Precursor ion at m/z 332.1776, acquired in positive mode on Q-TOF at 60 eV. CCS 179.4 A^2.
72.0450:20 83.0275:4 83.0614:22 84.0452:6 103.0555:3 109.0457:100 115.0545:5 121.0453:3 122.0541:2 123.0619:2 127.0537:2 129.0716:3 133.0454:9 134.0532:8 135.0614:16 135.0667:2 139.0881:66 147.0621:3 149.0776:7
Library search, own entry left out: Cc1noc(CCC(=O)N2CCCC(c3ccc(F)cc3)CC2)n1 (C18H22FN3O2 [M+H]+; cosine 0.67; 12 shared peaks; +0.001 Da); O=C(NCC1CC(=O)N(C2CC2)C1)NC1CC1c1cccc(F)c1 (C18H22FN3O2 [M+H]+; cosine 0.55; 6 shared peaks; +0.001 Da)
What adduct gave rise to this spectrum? [M+H]+
Molecule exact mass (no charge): 331.1696
Formulas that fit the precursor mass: C15H23F2N3O3 (-1.3 ppm), C18H22FN3O2 (+2.2 ppm), C8H20F3N9O2 (+3.4 ppm); 36 CHNOPSFCl formulas within 10 ppm
Elemental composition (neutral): C18H22FN3O2
Rings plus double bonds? 9
Predicted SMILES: CCc1nc(C(C)(C)NC(=O)C2CCC2c2ccc(F)cc2)no1
